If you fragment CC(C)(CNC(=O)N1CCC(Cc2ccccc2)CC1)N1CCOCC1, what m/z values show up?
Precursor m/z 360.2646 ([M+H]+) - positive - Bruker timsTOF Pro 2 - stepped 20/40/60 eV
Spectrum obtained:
- low abundance, below 5%: 105.0704 [C8H9+] 115.0548 [C9H7+] 129.0703 [C10H9+] 157.1022 [C12H13+] 159.1175 [C12H15+] 174.1287 [C12H16N+]
- less abundant, 5-30%: 88.0761 [C4H10NO+] 117.0706 [C9H9+] 131.0862 [C10H11+] 176.1443 [C12H18N+]
- abundant, above 30% of base peak: 91.0545 [C7H7+] 185.1294 [C9H17N2O2+] 202.1237 [C13H16NO+] 273.1972 [C17H25N2O+] 360.2652 [C21H34N3O2+]
